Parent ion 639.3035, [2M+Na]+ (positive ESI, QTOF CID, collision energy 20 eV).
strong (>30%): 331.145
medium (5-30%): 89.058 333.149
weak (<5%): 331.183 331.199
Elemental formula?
C16H24N2O2S
Q: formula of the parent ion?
C32H48N4NaO4S2+
Functional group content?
amide; tertiary amine; morpholine; thiophene
Please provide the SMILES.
CCc1ccc(CNC(=O)C2(N3CCOCC3)CCC2)s1
